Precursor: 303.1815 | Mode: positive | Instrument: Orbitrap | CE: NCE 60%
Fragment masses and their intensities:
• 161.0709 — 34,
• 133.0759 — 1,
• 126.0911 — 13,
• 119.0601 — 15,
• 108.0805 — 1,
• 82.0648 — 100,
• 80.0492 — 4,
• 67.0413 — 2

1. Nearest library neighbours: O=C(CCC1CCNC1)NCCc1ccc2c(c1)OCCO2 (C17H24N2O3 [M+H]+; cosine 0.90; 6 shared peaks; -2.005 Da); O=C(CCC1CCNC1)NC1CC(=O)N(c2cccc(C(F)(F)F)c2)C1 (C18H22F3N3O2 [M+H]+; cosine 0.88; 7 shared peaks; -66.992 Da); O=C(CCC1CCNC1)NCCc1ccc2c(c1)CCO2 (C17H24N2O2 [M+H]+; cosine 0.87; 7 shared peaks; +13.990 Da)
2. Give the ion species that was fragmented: [M+H]+
3. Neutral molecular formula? C16H22N4O2
4. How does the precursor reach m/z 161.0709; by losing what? C7H14N2O
5. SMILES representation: C1CC(CCC(=O)NCCn2c(=O)[nH]c3ccccc32)CN1
